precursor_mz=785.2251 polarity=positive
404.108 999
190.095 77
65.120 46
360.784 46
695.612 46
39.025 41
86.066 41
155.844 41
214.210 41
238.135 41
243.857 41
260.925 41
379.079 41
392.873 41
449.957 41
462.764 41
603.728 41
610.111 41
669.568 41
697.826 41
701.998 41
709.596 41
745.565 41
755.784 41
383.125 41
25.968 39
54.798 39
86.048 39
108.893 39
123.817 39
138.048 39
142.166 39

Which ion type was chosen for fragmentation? [2M+Na]+. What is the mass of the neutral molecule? 381.1188. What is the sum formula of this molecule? C19H18F3NO4. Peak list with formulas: 404.108 C19H18F3NNaO4+; 138.048 C8H7FO+. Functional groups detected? carboxylic acid, amide, benzene ring, trifluoromethyl. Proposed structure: c1(NC(=O)Cc2cccc(OCC(F)(F)F)c2)cccc(C(C)C(=O)O)c1. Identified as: 2-(3-{2-[3-(2,2,2-trifluoroethoxy)phenyl]acetamido}phenyl)propanoic acid. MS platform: Bruker timsTOF Pro 2. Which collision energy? 40 eV. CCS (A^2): 249.1.
